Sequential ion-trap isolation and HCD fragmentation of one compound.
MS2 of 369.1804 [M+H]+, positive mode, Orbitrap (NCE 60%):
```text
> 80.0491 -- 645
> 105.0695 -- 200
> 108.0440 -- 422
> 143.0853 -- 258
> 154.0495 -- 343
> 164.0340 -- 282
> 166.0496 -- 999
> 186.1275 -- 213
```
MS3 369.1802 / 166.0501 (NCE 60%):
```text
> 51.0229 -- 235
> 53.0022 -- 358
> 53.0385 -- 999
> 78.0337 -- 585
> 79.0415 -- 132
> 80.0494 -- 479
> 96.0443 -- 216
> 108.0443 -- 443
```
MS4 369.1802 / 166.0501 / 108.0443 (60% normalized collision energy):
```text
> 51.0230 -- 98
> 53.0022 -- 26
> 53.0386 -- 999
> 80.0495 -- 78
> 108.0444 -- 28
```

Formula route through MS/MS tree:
C21H25N2O4+, minus C13H17NO gives C8H8NO3+, minus C2H2O2 gives C6H6NO+
Q: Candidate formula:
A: C21H24N2O4
Q: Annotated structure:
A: COC(=O)c1cncc(C(=O)N2CCC(C(O)c3ccccc3C)CC2)c1
